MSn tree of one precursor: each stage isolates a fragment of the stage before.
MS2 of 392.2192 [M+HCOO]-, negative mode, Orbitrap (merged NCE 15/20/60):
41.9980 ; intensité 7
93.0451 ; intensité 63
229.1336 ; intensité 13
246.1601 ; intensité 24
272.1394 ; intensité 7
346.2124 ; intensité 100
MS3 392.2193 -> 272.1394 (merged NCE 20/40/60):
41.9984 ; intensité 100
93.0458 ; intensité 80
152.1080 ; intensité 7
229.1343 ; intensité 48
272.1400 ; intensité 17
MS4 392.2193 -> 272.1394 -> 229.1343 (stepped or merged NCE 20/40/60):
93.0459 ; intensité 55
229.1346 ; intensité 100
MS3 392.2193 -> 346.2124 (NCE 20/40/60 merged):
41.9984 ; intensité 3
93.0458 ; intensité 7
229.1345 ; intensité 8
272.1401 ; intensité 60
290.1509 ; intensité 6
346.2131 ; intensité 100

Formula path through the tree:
C20H30N3O5- -(C5H12O3)-> C15H18N3O2- -(CHNO)-> C14H17N2O-
C20H30N3O5- -(CH2O2)-> C19H28N3O3-
formula	C19H29N3O3
smiles	CC(NC(=O)OC(C)(C)C)C1CCC(C(=O)Nc2ccncc2)CC1
